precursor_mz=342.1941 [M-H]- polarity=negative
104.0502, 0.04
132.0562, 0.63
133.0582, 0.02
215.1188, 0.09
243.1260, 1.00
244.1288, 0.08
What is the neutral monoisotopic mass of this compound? 343.2008. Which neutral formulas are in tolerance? C18H25N5O2 (+1.6 ppm), C16H30N3O3P (-3.2 ppm), C13H23F2N9 (-9.0 ppm); 29 CHNOPSFCl formulas within 10 ppm. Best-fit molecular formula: C18H25N5O2. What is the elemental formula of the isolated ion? C18H24N5O2-. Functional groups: amide; urea; benzene ring; piperidine; pyrazole. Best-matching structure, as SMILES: CC(C)CNC(=O)N1CCCC(C(=O)Nc2ccc3c[nH]nc3c2)C1. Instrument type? Bruker timsTOF Pro 2. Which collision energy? 40 eV. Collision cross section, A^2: 184.5.
